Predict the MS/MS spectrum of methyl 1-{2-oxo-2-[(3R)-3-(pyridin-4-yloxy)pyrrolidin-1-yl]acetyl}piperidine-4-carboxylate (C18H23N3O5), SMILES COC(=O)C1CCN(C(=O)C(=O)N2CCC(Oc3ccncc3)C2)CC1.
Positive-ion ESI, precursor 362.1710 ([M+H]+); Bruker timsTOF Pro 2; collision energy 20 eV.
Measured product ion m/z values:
dominant, over 30%: 96.0448 [C5H6NO+] 170.0817 [C8H12NO3+] 267.1342 [C13H19N2O4+] 362.1716 [C18H24N3O5+]. intermediate, 5 to 30%: 142.0867 [C7H12NO2+] 207.1138 [C11H15N2O2+] 235.1083 [C12H15N2O3+] 239.1398 [C12H19N2O3+].
CCS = 190.8
